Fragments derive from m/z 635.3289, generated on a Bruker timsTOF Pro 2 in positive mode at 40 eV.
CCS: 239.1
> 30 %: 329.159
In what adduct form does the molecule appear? [2M+Na]+. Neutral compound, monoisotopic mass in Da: 306.1692. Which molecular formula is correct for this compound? C15H22N4O3. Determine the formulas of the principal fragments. 329.159 C15H22N4NaO3+.
